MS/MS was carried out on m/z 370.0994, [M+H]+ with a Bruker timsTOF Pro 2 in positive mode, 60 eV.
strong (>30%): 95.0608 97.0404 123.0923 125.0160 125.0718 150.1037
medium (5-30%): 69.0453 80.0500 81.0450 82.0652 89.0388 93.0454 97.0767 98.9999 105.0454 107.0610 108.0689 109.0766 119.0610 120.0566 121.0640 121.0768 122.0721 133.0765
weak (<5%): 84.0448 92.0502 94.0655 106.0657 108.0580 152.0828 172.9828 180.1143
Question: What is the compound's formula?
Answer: C16H20ClN3O3S
Question: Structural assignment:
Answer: CCn1cc(C2CN(S(=O)(=O)c3cccc(C)c3Cl)CCO2)cn1
